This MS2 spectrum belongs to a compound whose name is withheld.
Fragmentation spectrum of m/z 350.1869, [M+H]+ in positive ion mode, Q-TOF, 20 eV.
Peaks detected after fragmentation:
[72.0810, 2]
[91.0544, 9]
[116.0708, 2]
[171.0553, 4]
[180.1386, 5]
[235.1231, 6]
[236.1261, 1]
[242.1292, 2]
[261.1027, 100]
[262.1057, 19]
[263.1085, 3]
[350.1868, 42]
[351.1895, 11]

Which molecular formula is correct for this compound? C21H23N3O2. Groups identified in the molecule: amide; alcohol; benzene ring; pyrazole. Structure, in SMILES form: CCN(CCO)C(=O)c1cn(Cc2ccccc2)nc1-c1ccccc1. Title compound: 1-benzyl-N-ethyl-N-(2-hydroxyethyl)-3-phenyl-1H-pyrazole-4-carboxamide.
